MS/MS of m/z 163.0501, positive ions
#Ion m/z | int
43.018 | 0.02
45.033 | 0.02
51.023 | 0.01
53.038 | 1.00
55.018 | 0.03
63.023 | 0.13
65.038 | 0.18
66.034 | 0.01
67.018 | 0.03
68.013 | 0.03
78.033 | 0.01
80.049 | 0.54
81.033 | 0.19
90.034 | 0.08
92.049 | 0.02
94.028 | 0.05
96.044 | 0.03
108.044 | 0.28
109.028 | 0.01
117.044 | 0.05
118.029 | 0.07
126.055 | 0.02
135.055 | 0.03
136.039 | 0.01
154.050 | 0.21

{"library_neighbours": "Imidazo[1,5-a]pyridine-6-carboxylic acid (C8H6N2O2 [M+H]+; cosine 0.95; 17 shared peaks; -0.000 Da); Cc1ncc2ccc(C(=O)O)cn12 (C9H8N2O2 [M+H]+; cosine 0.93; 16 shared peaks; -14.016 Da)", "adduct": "[M+H]+", "neutral_mass": "162.0429", "candidate_formulas": "C8H6N2O2 (-0.6 ppm)", "formula": "C8H6N2O2", "fragments": "117.044 C7H5N2+", "smiles": "c1c(C(=O)O)ccn2cncc12", "name": "IMIDAZO[1,5-A]PYRIDINE-7-CARBOXYLIC ACID", "instrument": "Orbitrap ID-X", "collision_energy": "NCE 60%"}
